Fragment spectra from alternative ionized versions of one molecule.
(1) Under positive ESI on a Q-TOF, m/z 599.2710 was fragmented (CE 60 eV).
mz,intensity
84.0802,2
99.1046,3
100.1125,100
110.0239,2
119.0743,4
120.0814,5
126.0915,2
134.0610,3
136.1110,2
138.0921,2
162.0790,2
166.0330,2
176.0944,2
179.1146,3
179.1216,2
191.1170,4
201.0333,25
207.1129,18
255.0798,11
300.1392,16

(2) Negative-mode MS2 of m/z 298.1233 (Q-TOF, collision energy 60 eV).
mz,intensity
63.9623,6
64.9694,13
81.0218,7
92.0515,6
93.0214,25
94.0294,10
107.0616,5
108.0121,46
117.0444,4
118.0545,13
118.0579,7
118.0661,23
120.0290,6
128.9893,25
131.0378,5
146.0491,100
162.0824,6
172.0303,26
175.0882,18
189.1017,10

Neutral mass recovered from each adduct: 299.1319 from 599.2710 as [2M+H]+; 299.1306 from 298.1233 as [M-H]-.
1. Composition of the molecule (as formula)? C13H21N3O3S
2. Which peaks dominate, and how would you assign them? from the [M-H]- precursor, 175.0882 C10H11N2O-; 128.9893 C4H3NO2S-; 108.0121 C2H6NO2S-; 93.0214 C5H3NO-; 64.9694 HO2S-
3. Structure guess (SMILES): C=C(C)CN(CC)C(=O)c1cc(S(=O)(=O)N(C)C)c[nH]1
